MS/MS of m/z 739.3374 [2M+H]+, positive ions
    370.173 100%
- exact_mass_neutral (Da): 369.1653
- Formula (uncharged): C21H21F2N3O
- MS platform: Bruker timsTOF Pro 2
- Collision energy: 20/40/60 eV combined
- CCS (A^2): 270.1
